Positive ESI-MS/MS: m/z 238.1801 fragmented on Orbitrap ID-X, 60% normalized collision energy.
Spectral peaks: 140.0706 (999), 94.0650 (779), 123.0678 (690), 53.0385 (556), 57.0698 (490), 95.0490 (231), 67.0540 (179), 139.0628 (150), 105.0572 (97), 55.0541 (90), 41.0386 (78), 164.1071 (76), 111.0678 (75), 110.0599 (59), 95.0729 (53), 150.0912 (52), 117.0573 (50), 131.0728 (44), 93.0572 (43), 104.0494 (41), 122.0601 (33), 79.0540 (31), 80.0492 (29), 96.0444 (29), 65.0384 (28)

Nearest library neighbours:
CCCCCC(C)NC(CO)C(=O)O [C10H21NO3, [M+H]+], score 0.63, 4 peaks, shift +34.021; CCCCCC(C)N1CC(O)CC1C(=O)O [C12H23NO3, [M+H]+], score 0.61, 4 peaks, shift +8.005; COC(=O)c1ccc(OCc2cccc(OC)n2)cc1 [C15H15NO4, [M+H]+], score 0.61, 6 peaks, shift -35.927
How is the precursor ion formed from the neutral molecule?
[M+H]+
Possible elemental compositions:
C14H23NO2 (-0.2 ppm), C7H23N7S (-3.1 ppm), C9H24ClN5 (+3.4 ppm)
Candidate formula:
C14H23NO2
What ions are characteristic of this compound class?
57.0698 = butyl cation
Class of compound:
Hydropyridines
Best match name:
Piroctone
Inferred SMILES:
Cc1cc(CC(C)CC(C)(C)C)n(O)c(=O)c1
